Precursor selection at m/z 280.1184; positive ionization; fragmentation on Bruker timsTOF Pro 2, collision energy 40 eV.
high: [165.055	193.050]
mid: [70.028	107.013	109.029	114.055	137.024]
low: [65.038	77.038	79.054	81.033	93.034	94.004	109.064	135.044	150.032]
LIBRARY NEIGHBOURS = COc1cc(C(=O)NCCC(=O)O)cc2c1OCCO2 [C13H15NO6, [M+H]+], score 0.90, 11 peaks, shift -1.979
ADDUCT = [M+H]+
FORMULA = C14H17NO5
PRECURSOR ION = C14H18NO5+
NEUTRAL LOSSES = C4H9NO (morpholine) to 193.050
SMILES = COc1cc(C(=O)N2CCOCC2)cc2c1OCCO2
